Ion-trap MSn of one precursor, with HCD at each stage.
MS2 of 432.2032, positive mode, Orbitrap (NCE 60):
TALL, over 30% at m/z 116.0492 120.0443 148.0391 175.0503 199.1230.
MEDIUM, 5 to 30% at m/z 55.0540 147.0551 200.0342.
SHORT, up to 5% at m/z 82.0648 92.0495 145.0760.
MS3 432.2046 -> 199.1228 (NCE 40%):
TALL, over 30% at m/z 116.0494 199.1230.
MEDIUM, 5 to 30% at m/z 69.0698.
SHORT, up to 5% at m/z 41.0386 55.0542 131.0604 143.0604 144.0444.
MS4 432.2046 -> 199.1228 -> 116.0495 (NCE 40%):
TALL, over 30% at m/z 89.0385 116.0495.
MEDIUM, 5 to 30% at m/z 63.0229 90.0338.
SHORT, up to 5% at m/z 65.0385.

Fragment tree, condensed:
C24H26N5O3+ -(C11H11N3O3)-> C13H15N2+ -(C5H9N)-> C8H6N+
Question: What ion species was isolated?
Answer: [M+H]+
Question: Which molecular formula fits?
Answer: C24H25N5O3
Question: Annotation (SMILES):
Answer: N#Cc1ccc(CN2CCC(NC(=O)CC3NC(=O)c4ccccc4NC3=O)CC2)cc1
